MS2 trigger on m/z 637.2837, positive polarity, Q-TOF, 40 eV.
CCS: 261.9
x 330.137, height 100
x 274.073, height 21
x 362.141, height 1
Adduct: [2M+Na]+
Neutral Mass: 307.1467
Formula: C14H21N5OS
Fragments: 330.137 C14H21N5NaOS+, 274.073 C10H13N5NaOS+
Smiles: CCc1cnc(CN(C)C(=O)c2cn(C(C)(C)C)nn2)s1
Name: 1-tert-butyl-N-[(5-ethyl-1,3-thiazol-2-yl)methyl]-N-methyl-1H-1,2,3-triazole-4-carboxamide
